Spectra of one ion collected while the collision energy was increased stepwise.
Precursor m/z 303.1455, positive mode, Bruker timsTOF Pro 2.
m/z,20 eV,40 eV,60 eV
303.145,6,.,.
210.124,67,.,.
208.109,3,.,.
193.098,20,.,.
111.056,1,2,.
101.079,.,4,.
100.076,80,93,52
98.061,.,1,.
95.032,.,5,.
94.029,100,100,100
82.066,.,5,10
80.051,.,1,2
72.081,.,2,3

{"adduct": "[M+H]+", "fragments": "210.124 C10H16N3O2+; 193.098 C10H13N2O2+; 100.076 C5H10NO+; 94.029 C5H4NO+; 82.066 C5H8N+", "formula": "C15H18N4O3", "smiles": "CC1OCCN(C(=O)c2ccc[nH]2)C1c1nc(C2CC2)no1"}
